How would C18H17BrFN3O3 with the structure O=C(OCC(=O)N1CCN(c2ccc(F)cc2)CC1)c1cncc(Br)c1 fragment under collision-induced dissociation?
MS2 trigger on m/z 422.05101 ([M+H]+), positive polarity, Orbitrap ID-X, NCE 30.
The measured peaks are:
# over 30%
183.93904 [C6H3BrNO+]
# 5 to 30%
181.11336 [C10H14FN2+]	185.95471 [C6H5BrNO+]	241.94476 [C8H5BrNO3+]	422.05249 [C18H18BrFN3O3+]
# up to 5%
135.04366	179.09772 [C10H12FN2+]	379.00961 [C16H13BrFN2O3+]
